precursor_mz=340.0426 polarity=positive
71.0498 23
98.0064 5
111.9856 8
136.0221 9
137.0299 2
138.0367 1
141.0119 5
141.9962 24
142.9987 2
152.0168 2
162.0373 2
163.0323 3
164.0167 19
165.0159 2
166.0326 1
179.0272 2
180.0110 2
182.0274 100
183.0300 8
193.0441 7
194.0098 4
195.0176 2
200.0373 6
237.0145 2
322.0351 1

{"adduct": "[M+H]+", "formula": "C13H13N3O4S2", "smiles": "O=C(O)c1csc(CNC(=O)c2csc(C3CCCO3)n2)n1", "name": "2-({[2-(oxolan-2-yl)-1,3-thiazol-4-yl]formamido}methyl)-1,3-thiazole-4-carboxylic acid", "instrument": "Bruker timsTOF Pro 2", "collision_energy": "40 eV", "ccs": "179.2"}
